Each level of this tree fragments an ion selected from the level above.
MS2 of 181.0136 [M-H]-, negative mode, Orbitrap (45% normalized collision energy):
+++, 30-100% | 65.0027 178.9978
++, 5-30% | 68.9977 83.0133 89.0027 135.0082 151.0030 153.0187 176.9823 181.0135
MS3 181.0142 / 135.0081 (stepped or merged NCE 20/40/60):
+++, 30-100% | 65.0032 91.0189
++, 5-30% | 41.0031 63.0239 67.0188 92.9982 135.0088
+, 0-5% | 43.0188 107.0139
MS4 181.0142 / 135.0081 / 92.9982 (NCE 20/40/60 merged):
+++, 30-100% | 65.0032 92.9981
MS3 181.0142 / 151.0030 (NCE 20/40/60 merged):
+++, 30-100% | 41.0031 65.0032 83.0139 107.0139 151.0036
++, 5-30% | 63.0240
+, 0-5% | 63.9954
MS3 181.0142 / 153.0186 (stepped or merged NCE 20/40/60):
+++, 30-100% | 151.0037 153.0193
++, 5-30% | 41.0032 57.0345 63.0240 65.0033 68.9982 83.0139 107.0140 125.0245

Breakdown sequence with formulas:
C8H5O5-, minus CH2O2 gives C7H3O3-, minus C2H2O gives C5HO2-
C8H5O5-, minus CH2O gives C7H3O4-
C8H5O5-, minus CO gives C7H5O4-
Question: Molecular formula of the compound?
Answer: C8H6O5
Question: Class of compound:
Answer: Phenols
Question: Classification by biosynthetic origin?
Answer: Polyketides > Phloroglucinols > Acyl phloroglucinols
Question: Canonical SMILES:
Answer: O=Cc1c(O)cc(O)c(C=O)c1O
Question: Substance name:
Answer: 2,4,6-Trihydroxyisophthalaldehyde
Question: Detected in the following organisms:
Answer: Eucalyptus globulus, Bruguiera sexangula, Bruguiera exaristata
